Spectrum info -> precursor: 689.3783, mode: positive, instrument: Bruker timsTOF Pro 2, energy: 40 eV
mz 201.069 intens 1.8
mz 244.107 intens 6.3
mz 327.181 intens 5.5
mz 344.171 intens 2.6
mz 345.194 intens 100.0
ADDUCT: [2M+H]+
FORMULA: C18H24N4O3
FRAGMENTS: 345.194 C18H25N4O3+; 327.181 C18H23N4O2+; 244.107 C13H14N3O2+
SMILES: C1CN(C(=O)c2cccc(-n3c(C)c[nH]c3=O)c2)CCN1CC(C)O
